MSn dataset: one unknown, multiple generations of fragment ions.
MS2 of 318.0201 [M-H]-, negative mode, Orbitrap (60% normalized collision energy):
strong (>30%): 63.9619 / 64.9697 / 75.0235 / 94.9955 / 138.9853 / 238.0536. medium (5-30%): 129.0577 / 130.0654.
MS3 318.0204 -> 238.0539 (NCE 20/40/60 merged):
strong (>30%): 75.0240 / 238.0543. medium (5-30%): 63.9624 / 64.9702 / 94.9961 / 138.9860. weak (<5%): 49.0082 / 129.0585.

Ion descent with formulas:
C12H13ClNO5S- -(CHClO2)-> C11H12NO3S-
What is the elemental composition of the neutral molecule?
C12H14ClNO5S
Assigned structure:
CC1(CNS(=O)(=O)c2ccc(C(=O)O)c(Cl)c2)COC1
Name:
2-chloro-4-{[(3-methyloxetan-3-yl)methyl]sulfamoyl}benzoic acid
